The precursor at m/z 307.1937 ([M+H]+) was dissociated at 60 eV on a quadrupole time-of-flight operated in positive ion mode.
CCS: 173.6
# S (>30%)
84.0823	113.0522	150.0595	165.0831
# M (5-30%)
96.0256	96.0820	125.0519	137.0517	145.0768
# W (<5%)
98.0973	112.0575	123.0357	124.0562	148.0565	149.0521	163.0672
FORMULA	C16H23FN4O
GROUPS	amide; tertiary amine; aniline nitrogen; pyridine; piperidine; pyrrolidine; aryl fluoride
SMILES	Fc1cccnc1NC1CCN(CC(=O)N2CCCC2)CC1
